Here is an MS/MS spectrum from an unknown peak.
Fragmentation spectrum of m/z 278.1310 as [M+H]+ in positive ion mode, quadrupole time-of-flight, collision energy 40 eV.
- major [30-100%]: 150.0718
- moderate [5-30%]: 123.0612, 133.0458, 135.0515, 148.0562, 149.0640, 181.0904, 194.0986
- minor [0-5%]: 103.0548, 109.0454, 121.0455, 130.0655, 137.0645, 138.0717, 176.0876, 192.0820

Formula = C14H16FN3O2
Groups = tertiary amine, benzene ring, morpholine, aryl fluoride
Smiles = Cc1nonc1CN1CCOC(c2ccc(F)cc2)C1
